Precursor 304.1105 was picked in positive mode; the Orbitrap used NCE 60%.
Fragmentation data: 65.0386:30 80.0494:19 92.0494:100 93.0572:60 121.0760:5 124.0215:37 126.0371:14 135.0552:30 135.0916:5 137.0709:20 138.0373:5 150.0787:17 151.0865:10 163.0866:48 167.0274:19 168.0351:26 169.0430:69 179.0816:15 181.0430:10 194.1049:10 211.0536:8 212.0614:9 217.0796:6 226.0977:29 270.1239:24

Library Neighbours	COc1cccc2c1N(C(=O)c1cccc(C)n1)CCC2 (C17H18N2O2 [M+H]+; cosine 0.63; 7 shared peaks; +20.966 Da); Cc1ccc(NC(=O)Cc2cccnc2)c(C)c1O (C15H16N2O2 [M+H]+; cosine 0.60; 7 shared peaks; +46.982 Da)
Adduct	[M+H]+
Formula	C15H17N3O2S
Precursor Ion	C15H18N3O2S+
Fragments	169.0430 C7H9N2OS+; 93.0572 C6H7N+; 92.0494 C6H6N+
Smiles	O=c1nc(SCc2ccncc2)c2c(n1CCO)CCC2
